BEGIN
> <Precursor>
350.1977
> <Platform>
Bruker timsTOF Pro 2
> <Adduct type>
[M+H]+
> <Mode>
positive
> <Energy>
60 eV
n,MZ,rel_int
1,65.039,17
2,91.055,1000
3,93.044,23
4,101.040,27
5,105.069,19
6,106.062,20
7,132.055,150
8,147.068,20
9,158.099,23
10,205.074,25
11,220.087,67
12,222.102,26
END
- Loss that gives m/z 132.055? C13H18N2O
- Which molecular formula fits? C20H23N5O
- Total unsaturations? 12
- Proposed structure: CC1CN(Cc2ccccc2)CC1C(=O)NCc1nc2cccnc2[nH]1
